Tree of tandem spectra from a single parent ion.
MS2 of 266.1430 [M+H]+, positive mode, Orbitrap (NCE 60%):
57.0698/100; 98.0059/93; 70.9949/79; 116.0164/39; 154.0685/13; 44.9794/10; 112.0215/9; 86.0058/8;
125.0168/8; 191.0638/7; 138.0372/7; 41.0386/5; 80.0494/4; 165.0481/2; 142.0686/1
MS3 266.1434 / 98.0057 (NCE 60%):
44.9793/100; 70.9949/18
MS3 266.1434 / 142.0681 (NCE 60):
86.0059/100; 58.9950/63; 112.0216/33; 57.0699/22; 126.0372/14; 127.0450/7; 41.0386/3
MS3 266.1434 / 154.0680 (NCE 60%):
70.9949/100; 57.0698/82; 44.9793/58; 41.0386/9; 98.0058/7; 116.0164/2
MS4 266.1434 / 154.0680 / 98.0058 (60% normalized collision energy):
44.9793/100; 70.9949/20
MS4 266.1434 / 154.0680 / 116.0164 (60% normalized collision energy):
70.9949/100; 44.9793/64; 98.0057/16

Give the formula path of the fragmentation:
C12H20N5S+, minus C8H16N4 gives C4H4NS+
C12H20N5S+, minus C5H8N4 gives C7H12NS+
C12H20N5S+, minus C4H8N4 gives C8H12NS+, minus C4H8 gives C4H4NS+
Question: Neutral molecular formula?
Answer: C12H19N5S
Question: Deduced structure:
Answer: CC(N)c1cn(Cc2csc(C(C)(C)C)n2)nn1
